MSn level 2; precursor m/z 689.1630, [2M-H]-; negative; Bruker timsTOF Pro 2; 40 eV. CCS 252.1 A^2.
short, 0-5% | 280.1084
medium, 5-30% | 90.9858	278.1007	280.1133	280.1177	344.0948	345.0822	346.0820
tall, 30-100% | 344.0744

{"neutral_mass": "345.0846", "precursor_ion": "C30H33F4N2O8S2-", "fragments": "90.9858 C2H3O2S-", "formula": "C15H17F2NO4S", "rdbe": "7", "groups": "amide, sulfone, benzene ring", "smiles": "O=C(NC1CC1c1ccc(OC(F)F)cc1)C1CCS(=O)(=O)C1"}
